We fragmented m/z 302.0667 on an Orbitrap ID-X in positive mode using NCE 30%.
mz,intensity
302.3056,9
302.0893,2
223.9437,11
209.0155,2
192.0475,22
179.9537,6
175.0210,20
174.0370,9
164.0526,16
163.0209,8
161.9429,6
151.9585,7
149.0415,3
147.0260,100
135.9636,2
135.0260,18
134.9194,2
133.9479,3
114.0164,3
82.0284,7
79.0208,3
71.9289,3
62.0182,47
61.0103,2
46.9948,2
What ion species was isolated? [M+H]+. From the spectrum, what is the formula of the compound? C16H15NOS2.
